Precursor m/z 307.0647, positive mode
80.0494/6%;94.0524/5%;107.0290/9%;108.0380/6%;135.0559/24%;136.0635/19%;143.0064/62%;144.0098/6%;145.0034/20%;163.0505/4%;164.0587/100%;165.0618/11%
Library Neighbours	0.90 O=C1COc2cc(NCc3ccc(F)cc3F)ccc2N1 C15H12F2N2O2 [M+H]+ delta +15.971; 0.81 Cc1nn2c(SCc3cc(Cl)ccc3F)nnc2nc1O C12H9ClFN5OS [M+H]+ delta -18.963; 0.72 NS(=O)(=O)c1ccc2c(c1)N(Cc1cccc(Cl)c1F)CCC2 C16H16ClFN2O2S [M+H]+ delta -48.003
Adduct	[M+H]+
Candidate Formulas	C15H12ClFN2O2 (+0.9 ppm), C8H14F4N4S2 (-7.1 ppm), C8H6F4N8O (-8.6 ppm); 71 CHNOPSFCl formulas within 10 ppm
Formula	C15H12ClFN2O2
Fragments	164.0587 C8H8N2O2+; 143.0064 C7H5ClF+; 136.0635 C7H8N2O+
Smiles	O=C1COc2cc(NCc3ccc(F)c(Cl)c3)ccc2N1
Instrument	Bruker timsTOF Pro 2
Collision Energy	stepped 20/40/60 eV
Ccs	172.1
